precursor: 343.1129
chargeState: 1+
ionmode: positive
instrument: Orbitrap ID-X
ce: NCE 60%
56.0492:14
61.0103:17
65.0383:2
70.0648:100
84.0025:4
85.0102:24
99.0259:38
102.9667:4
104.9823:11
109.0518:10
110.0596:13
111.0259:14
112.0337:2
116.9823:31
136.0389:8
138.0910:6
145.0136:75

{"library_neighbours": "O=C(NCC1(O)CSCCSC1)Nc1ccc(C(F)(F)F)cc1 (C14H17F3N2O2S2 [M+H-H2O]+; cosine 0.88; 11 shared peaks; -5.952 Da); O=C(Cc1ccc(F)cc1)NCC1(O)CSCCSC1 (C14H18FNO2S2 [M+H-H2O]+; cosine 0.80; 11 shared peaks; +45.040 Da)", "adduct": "[M+H]+", "formula": "C15H22N2O3S2", "smiles": "CCOc1ccccc1NC(=O)NCC1(O)CSCCSC1"}
